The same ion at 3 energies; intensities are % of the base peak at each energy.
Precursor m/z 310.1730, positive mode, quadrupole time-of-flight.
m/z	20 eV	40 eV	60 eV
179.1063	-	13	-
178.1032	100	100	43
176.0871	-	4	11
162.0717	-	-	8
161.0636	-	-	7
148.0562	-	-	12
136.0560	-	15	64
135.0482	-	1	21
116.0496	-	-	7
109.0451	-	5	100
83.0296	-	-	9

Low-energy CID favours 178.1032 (C11H13FN+), whereas high-energy CID favours 109.0451 (C7H6F+).
Adduct	[M+H]+
Fragments	178.1032 C11H13FN+, 176.0871 C11H11FN+, 148.0562 C9H7FN+, 136.0560 C8H7FN+, 135.0482 C8H6FN+, 109.0451 C7H6F+
Formula	C16H21F2N3O
Smiles	NC(=O)C1CC(F)CN1Cc1c(F)cccc1N1CCCC1
